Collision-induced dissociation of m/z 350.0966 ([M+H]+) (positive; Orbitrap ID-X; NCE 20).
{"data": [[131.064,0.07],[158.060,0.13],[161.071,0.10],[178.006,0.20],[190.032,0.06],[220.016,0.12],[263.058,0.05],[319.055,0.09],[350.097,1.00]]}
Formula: C19H15N3O2S
Groups: thioether; benzene ring; pyridine; pyrimidine
Smiles: [nH]1c(=O)cc(CSc2nc3ccccc3c(=O)n2C)c2ccccc12
